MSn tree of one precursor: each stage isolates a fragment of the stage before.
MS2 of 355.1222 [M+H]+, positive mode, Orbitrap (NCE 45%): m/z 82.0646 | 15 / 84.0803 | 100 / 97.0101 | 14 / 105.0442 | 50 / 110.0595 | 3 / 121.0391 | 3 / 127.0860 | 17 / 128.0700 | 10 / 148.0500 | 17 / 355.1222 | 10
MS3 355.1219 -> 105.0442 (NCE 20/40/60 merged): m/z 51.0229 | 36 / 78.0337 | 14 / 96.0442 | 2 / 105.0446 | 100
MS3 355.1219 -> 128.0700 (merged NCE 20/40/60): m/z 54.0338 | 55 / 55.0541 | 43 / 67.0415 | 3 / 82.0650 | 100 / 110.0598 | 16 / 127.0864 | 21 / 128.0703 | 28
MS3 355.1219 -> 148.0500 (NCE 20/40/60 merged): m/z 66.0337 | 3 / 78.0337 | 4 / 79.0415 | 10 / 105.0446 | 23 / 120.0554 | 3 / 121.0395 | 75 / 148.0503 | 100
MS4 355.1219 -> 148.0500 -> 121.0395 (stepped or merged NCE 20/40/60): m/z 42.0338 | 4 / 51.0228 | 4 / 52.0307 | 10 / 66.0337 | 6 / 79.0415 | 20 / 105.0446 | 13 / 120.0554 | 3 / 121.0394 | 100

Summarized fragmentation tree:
C18H19N4O2S+ -(C12H14N2O2S)-> C6H5N2+
C18H19N4O2S+ -(C11H13NOS)-> C7H6N3O+ -(CHN)-> C6H5N2O+
1. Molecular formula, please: C18H18N4O2S
2. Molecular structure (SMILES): O=C(Cc1ccsc1)N1CCCCC1c1nc(-c2ccncc2)no1
3. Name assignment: 1-{2-[3-(PYRIDIN-4-YL)-1,2,4-OXADIAZOL-5-YL]PIPERIDIN-1-YL}-2-(THIOPHEN-3-YL)ETHAN-1-ONE
